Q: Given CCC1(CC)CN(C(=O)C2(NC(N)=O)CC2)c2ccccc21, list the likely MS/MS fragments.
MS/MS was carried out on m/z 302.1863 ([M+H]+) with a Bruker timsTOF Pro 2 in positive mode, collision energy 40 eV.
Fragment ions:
MAJOR (>30%): 99.0558 [C4H7N2O+],106.0659 [C7H8N+],120.0814,134.0973,176.1445 [C12H18N+]. MODERATE (5-30%): 84.0451 [C4H6NO+],127.0508 [C5H7N2O2+],214.1597 [C15H20N+].
